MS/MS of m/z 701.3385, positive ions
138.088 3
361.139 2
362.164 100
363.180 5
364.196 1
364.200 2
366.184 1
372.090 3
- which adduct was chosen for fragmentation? [2M+Na]+
- Which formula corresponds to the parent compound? C17H23F2N3O2
- Instrument: Bruker timsTOF Pro 2
- Which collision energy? 40 eV
- Collision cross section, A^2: 260.5
